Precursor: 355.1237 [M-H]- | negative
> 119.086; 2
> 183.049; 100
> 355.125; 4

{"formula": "C18H20N4O2S", "fragments": "183.049 C9H11O2S-", "smiles": "CC(C)c1ccccc1S(=O)(=O)Nc1cn(Cc2ccccc2)nn1", "instrument": "Bruker timsTOF Pro 2", "collision_energy": "20/40/60 eV combined", "ccs": "184.5"}
